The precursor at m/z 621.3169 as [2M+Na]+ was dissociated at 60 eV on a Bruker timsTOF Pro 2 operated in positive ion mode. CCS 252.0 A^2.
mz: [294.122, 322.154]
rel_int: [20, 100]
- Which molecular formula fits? C17H21N3O2
- Which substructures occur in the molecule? amide; benzene ring
- Translate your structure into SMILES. CCc1nnc(CNC(=O)C2(c3ccccc3C)CCC2)o1
